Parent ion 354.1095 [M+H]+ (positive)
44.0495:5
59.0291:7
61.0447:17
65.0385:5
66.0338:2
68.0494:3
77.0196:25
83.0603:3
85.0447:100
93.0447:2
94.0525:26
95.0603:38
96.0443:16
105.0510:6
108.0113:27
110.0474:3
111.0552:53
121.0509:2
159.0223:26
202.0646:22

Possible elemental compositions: C13H18F3N3O3S (+0.4 ppm), C10H23Cl2F2N5S (+0.8 ppm), C12H20ClF4NO4 (+1.5 ppm), C11H20F4NO5P (+2.0 ppm); 44 CHNOPSFCl formulas within 5 ppm. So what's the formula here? C13H18F3N3O3S. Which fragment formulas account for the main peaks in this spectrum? 159.0223 C5H7N2O2S+, 108.0113 C2H6NO2S+, 95.0603 C5H7N2+, 94.0525 C5H6N2+, 85.0447 C5H6F+. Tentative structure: CCC(CC(F)(F)F)C(=O)Nc1ccc(S(=O)(=O)N(C)C)cn1. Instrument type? Orbitrap ID-X. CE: NCE 60.
